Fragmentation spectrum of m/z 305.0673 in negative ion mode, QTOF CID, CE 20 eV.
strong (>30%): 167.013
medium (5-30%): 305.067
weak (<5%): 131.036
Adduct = [M-H]-
Formula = C11H11ClN8O
Smiles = Cn1cnnc1CNC(=O)Nc1nc2cc(Cl)ccn2n1
